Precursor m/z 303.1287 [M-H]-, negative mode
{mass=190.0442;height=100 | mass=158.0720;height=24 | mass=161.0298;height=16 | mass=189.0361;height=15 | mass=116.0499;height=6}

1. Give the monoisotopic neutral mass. 304.1358
2. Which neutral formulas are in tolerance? C9H19F3N4O4 (+0.4 ppm), C15H20N4OS (+0.6 ppm), C14H22ClFN2O2 (+1.9 ppm), C14H25ClN2OS (-5.4 ppm), C17H18F2N2O (-9.0 ppm); 32 CHNOPSFCl formulas within 10 ppm
3. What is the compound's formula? C15H20N4OS
4. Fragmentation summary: 190.0442 C9H8N3S-; 158.0720 C9H8N3-
5. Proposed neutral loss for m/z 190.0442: C6H11NO
6. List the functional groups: amide, thioether, benzene ring
7. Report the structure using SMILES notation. C(CSc1nnc(-c2ccc(C)cc2)[nH]1)CC(=O)N(C)C
8. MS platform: Bruker timsTOF Pro 2
9. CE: 40 eV
10. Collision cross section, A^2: 176.6
